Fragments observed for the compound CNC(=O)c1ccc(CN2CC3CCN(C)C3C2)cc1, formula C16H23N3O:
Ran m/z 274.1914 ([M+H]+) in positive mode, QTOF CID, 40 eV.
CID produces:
```text
81.0577  3.8%
82.0655  7.3%
91.0550  2.4%
94.0666  2.1%
96.0817  6.2%
98.0970  3.5%
105.0709  2.2%
107.0498  3.3%
110.0973  7.4%
118.0423  3.1%
120.0817  100.0%
125.1083  3.6%
148.0765  35.3%
```
CCS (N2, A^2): 170.3
